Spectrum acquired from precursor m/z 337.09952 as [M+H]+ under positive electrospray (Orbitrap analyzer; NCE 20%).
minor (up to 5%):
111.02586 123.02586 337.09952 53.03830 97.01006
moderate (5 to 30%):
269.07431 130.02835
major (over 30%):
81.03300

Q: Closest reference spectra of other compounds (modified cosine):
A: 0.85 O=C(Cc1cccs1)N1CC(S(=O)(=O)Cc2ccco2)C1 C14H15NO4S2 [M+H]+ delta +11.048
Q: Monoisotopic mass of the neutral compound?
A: 336.0932
Q: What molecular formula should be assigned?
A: C19H16N2O2S
Q: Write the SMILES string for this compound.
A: N#Cc1cccc(C(=O)N(CCc2cccs2)Cc2ccco2)c1
